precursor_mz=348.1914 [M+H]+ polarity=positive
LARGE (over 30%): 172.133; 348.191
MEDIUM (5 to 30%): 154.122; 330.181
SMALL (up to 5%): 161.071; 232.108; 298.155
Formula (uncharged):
C18H25N3O4
Compute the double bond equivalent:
8
Which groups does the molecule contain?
amide, lactam, alcohol, methoxy, tertiary amine, benzene ring, piperidine
Proposed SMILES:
COCC1(O)CCN(C(C)C(=O)N2CC(=O)Nc3ccccc32)CC1
MS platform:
Orbitrap ID-X
Collision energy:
20% (normalized)
